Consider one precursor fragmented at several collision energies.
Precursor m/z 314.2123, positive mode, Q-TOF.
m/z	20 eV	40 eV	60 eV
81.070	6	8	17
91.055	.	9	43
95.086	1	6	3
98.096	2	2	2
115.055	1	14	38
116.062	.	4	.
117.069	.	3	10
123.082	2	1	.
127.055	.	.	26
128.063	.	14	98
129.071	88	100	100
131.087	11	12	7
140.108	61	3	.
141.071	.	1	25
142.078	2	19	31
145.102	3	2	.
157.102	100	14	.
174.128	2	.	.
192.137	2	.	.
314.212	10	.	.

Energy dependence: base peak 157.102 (C12H13+) at low CE -> 129.071 (C10H9+) at high CE.
1. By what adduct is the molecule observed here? [M+H-H2O]+
2. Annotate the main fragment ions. 157.102 C12H13+, 142.078 C11H10+, 141.071 C11H9+, 140.108 C8H14NO+, 131.087 C10H11+, 129.071 C10H9+, 128.063 C10H8+, 127.055 C10H7+
3. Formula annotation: C20H29NO3
4. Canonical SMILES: O=C(CC1(O)CCCCC1)NC(CC1CCOC1)c1ccccc1
